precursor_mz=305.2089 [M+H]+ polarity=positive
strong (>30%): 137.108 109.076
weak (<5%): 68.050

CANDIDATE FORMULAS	C15H24N6O (+1.5 ppm), C13H29N4O2P (-3.9 ppm), C17H30F2S (-6.6 ppm), C19H28O3 (-7.3 ppm), C12H28N6OS (-9.6 ppm); 13 CHNOPSFCl formulas within 10 ppm
FORMULA	C15H24N6O
FRAGMENTS	137.108 C8H13N2+, 109.076 C6H9N2+
SMILES	CCn1nc(C)c(CN2CCOC(c3nc(C)n[nH]3)C2)c1C
INSTRUMENT	Bruker timsTOF Pro 2
COLLISION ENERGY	20/40/60 eV combined
CCS	172.4
